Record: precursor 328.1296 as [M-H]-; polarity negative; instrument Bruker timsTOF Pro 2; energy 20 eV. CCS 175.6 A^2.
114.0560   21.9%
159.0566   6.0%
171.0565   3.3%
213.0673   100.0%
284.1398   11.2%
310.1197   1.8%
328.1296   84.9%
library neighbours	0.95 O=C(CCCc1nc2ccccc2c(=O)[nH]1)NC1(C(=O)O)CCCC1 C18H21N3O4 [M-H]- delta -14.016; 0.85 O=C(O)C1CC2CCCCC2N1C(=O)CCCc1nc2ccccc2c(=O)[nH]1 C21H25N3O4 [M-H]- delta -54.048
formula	C17H19N3O4
groups	carboxylic acid, amide, benzene ring, pyrrolidine, pyrimidine
smiles	O=C(O)C1CCCN1C(=O)CCCc1nc2ccccc2c(=O)[nH]1
